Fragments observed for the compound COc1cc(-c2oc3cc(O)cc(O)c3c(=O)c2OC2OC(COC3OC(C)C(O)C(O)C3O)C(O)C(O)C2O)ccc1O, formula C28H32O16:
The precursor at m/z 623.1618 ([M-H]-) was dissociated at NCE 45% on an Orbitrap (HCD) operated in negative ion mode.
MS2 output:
151.0037;22 (C7H3O4-), 271.0248;41 (C14H7O6-), 285.0404;25 (C15H9O6-), 299.0197;183 (C15H7O7-), 300.0275;201 (C15H8O7-), 314.0433;595 (C16H10O7-), 315.0511;999 (C16H11O7-)
